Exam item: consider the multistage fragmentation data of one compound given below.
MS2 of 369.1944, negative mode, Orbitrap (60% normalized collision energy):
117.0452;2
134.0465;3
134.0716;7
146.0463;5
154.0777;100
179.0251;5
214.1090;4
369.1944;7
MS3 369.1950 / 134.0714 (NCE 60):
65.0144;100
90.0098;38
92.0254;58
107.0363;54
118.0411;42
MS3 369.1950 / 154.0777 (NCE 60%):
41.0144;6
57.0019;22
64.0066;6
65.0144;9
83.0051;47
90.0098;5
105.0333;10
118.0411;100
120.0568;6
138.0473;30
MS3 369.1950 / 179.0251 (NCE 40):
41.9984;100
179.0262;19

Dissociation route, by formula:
C18H22FN8-, minus C11H14FN5 gives C7H8N3-
C18H22FN8-, minus C11H13N5 gives C7H9FN3-
1. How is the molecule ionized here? [M-H]-
2. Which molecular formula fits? C18H23FN8
3. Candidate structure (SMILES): CCc1ncnc(N(C)CC2CCN(c3ncnc4nc[nH]c34)CC2)c1F
